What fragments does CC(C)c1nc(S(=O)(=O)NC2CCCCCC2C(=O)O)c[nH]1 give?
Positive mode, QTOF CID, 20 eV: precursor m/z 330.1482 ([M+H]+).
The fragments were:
123.081:999[C8H11O+] 330.149:489[C14H24N3O4S+] 312.138:405[C14H22N3O3S+] 190.065:162 216.044:150[C7H10N3O3S+] 95.086:102[C7H11+] 173.038:41[C6H9N2O2S+]
